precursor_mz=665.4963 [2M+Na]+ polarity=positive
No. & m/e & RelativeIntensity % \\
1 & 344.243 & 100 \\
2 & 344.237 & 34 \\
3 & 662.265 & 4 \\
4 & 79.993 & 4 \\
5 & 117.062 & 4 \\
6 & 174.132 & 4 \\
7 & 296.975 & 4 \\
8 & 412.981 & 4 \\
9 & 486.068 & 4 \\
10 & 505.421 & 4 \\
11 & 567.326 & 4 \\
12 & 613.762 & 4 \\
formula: C17H31N5O
rdbe: 5
smiles: CCN(C(=O)N1CCC(Cc2n[nH]c(C(C)C)n2)CC1)C(C)C
instrument: Bruker timsTOF Pro 2
collision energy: 20 eV
ccs: 255.5
